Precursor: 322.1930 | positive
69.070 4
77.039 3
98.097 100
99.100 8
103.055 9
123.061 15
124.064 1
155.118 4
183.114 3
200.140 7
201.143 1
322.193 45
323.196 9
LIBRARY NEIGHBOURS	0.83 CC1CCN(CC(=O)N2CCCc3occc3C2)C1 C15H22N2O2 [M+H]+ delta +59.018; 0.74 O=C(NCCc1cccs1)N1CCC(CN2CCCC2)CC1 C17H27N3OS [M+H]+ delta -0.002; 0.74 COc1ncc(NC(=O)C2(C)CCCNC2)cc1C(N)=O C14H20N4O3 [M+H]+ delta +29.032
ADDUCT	[M+H]+
FORMULA	C17H24FN3O2
DIAGNOSTIC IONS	77.039 = phenyl
RDBE	7
GROUPS	amide, tertiary amine, benzene ring, pyrrolidine, aryl fluoride
SMILES	CC(NC(=O)CNC(=O)CN1CCCC1C)c1ccc(F)cc1
INSTRUMENT	Bruker timsTOF Pro 2
COLLISION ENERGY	stepped 20/40/60 eV
CCS	180.5
